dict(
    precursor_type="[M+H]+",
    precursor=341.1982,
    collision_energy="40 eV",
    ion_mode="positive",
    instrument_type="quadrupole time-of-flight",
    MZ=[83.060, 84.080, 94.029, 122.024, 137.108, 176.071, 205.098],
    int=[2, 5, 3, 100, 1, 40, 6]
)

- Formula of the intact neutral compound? C19H24N4O2
- Predicted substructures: amide; pyridine; piperidine; imidazole
- Give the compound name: 2-(cyclopropylmethoxy)-5-[3-(2-methyl-1H-imidazol-1-yl)piperidine-1-carbonyl]pyridine
- Structure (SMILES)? Cc1nccn1C1CCCN(C(=O)c2ccc(OCC3CC3)nc2)C1
